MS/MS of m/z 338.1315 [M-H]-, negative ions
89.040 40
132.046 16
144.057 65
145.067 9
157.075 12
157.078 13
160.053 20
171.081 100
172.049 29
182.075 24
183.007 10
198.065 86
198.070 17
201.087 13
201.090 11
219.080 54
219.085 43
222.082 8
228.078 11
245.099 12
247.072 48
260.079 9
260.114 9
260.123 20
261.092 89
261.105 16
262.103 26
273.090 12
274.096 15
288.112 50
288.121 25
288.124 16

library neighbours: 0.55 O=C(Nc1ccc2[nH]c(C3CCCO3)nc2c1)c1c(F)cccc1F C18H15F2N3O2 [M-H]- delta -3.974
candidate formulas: C19H18FN3O2 (+1.4 ppm), C11H25N5O3S2 (-3.3 ppm), C9H22ClN9OS (+9.2 ppm); 48 CHNOPSFCl formulas within 10 ppm
formula: C19H18FN3O2
smiles: Cc1ccc(C(=O)Nc2ccc3[nH]c(C4CCCO4)nc3c2)c(F)c1
name: 2-fluoro-4-methyl-N-[2-(oxolan-2-yl)-1H-1,3-benzodiazol-5-yl]benzamide
instrument: Bruker timsTOF Pro 2
collision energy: 60 eV
ccs: 184.1
